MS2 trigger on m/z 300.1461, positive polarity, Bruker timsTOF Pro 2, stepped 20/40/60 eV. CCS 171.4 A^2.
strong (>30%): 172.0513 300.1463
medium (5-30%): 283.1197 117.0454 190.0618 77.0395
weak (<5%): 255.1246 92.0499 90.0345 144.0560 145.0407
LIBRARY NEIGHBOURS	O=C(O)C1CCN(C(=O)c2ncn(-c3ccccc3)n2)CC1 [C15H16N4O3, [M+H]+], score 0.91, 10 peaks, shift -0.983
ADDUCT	[M+H]+
FORMULA	C15H17N5O2
PRECURSOR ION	C15H18N5O2+
FRAGMENTS	283.1197 C15H15N4O2+, 190.0618 C9H8N3O2+, 172.0513 C9H6N3O+
NEUTRAL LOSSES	H3N (ammonia) to 283.1197
DIAGNOSTIC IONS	77.0395 = phenyl
SMILES	CC1CN(C(=O)c2ncn(-c3ccccc3)n2)CC1C(N)=O
